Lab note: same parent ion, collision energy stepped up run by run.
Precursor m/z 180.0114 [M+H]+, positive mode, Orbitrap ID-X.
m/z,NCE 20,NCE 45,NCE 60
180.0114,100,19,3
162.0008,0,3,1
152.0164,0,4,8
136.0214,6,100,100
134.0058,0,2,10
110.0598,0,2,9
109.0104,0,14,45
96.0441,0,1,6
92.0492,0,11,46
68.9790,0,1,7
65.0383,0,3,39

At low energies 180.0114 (C8H6NO2S+) dominates the spectrum; 136.0214 (C7H6NS+) does so at high energies.
1. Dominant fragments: 136.0214 C7H6NS+
2. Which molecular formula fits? C8H5NO2S
3. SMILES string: O=C(O)c1cc2cccnc2s1
4. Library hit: thieno[2,3-b]pyridine-2-carboxylic acid
